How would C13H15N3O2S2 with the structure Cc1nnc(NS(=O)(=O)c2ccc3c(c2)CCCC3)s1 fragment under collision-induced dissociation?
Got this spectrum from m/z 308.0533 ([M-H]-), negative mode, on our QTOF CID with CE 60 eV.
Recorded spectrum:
  [87.9740, 6]
  [103.9686, 32]
  [113.0047, 2]
  [119.0498, 3]
  [131.0872, 4] [C10H11-]
  [143.0613, 35]
  [147.0821, 6]
  [163.0594, 2]
  [169.0771, 3]
  [171.0930, 31]
  [193.0332, 3] [C10H9O2S-]
  [195.0489, 11] [C10H11O2S-]
  [207.0233, 15]
  [227.0204, 2]
  [235.0545, 100]
Collision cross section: 173.6
